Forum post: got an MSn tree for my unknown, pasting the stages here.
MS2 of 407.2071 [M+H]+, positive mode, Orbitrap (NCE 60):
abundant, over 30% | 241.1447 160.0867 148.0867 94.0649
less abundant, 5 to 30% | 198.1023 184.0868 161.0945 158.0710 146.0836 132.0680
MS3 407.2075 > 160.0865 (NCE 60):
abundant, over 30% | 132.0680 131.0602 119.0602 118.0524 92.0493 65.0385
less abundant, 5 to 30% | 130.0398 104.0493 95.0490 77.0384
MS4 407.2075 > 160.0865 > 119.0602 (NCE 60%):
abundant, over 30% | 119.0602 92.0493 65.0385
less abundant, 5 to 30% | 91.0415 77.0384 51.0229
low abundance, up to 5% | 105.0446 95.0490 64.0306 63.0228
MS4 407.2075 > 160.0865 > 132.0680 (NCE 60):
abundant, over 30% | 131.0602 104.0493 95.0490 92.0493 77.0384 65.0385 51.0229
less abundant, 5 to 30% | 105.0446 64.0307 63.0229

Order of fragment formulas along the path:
C23H27N4O3+ -(C14H17NO3)-> C9H10N3+ -(C2H3N)-> C7H7N2+
C23H27N4O3+ -(C14H17NO3)-> C9H10N3+ -(CH2N)-> C8H8N2+
Q: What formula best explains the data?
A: C23H26N4O3
Q: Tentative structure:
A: COc1ccccc1OCC(=O)N1CC2CN(c3nc4ccccc4n3C)CC2C1
